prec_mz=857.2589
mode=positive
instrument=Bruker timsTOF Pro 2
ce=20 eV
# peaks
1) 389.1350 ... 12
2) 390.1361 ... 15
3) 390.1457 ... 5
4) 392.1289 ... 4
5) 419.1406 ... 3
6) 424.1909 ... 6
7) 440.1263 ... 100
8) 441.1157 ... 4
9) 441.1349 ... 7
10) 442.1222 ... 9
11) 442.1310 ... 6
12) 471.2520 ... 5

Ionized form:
[2M+Na]+
What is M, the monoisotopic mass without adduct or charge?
417.1343
Formula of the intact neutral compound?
C22H24ClNO5
